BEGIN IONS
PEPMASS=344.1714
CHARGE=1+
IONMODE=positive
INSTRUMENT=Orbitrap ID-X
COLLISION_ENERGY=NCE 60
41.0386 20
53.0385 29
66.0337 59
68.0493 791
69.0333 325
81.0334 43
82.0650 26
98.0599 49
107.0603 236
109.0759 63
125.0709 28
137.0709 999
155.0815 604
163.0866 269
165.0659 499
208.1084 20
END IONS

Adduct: [M+H]+
Formula: C17H21N5O3
Smiles: c1cc(C2CC2)nn(CCNC(=O)Cn2cnc(C)c(C)c2=O)c1=O
